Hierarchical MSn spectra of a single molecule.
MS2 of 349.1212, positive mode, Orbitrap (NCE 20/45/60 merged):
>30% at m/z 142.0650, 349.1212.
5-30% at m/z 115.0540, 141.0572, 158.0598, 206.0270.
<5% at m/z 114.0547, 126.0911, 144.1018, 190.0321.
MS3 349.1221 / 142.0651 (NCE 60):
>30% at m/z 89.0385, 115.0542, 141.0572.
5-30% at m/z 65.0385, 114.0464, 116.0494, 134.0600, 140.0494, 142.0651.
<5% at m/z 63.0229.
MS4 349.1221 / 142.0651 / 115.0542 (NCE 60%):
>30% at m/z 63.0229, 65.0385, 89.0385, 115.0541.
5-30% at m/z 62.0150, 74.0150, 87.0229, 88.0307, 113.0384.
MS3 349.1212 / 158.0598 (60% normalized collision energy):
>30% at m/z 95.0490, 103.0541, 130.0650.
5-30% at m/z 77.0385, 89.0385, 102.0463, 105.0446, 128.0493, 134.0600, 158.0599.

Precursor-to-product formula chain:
C17H21N2O4S+, minus C7H13NO4S gives C10H8N+, minus CHN gives C9H7+
ADDUCT: [M+H]+
FORMULA: C17H20N2O4S
SMILES: CCC1C(C(=O)O)CCN1S(=O)(=O)c1c(C)ccc2cccnc12
